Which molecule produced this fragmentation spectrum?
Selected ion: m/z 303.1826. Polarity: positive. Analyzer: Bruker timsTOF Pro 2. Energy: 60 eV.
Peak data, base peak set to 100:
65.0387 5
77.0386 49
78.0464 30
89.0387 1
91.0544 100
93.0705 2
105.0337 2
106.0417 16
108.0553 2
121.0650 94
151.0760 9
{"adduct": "[M+H]+", "neutral_mass": "302.1743", "precursor_ion": "C16H23N4O2+", "fragments": "121.0650 C8H9O+; 106.0417 C5H4N3+; 91.0544 C7H7+; 78.0464 C6H6+; 77.0386 C6H5+", "diagnostic_ions": "121.0650 = methoxybenzyl, 91.0544 = benzyl/tropylium, 77.0386 = phenyl", "formula": "C16H22N4O2", "rdbe": "8", "groups": "methoxy, secondary amine, benzene ring", "smiles": "c1(CNCc2ccc(OC)cc2OC)nnc2n1CCCC2"}
